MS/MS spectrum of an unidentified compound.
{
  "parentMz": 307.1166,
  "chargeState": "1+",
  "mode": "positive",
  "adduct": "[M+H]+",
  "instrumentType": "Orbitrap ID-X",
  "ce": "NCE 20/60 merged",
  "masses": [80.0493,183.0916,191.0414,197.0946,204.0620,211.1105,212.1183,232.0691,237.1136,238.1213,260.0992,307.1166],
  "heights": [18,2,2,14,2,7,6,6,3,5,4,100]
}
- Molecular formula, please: C15H13F3N4
- Structure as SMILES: CNc1cc(C)nc2c(-c3ccccc3)c(C(F)(F)F)nn12
